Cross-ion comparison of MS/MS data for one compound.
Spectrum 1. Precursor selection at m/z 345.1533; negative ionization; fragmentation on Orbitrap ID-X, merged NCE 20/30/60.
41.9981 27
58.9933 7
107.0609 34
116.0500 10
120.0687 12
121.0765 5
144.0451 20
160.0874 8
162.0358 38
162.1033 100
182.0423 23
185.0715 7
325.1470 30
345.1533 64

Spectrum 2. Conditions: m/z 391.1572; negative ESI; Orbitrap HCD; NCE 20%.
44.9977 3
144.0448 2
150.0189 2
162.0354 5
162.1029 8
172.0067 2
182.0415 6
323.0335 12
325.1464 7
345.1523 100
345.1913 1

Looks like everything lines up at 346.1606 from 345.1533 as [M-H]-; 346.1590 from 391.1572 as [M+HCOO]- neutral.
1. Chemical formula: C18H20F2N4O
2. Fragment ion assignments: from the [M-H]- precursor, 325.1470 C18H18FN4O-; 162.1033 C9H12N3-; 162.0358 C9H5FNO-; 107.0609 C6H7N2-; 41.9981 CNO-
3. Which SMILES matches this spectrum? O=C(NC(c1ccccc1)C(F)F)N1CCn2nc(C3CC3)cc2C1
